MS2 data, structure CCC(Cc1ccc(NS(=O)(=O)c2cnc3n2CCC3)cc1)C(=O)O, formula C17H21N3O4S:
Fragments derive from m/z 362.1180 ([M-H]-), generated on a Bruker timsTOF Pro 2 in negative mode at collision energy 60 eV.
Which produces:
{"productMz": [262.066, 171.024, 170.072, 148.113, 146.097, 132.082, 131.074, 107.062, 63.964],
 "ab": [4, 38, 6, 3, 10, 2, 5, 100, 2]}
CCS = 176.6
